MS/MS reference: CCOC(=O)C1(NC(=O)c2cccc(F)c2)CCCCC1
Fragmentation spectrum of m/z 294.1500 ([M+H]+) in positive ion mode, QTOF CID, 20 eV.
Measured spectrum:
[{123.0245, 17} [C7H4FO+] {220.1137, 100} [C13H15FNO+] {248.1084, 6} [C14H15FNO2+]]
CCS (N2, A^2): 166.2
